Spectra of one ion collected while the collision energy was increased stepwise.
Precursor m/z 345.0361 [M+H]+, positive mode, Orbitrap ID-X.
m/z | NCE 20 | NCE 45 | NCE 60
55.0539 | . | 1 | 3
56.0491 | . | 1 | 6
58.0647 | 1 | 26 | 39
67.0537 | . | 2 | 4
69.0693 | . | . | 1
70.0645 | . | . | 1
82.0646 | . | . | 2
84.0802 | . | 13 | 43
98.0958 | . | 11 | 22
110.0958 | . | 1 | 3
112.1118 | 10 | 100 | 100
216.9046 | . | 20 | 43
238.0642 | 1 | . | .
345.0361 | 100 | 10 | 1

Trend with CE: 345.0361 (C14H19BrClN2O+) dominant early, 112.1118 (C7H14N+) dominant late.
FORMULA: C14H18BrClN2O
SMILES: CCN1CCCC1CNC(=O)c1cc(Br)ccc1Cl
